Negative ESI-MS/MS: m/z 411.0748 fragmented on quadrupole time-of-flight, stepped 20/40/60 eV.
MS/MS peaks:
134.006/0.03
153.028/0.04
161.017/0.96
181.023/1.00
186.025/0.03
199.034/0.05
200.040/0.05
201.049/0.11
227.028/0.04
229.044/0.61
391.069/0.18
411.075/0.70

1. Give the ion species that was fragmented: [M-H]-
2. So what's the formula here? C17H15F3N4O3S
3. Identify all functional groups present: amide; furan; thiophene; pyrimidine; trifluoromethyl
4. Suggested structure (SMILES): N(CC(F)(F)F)C(=O)CNC(=O)c1sc2nc(-c3ccco3)nc(C)c2c1C
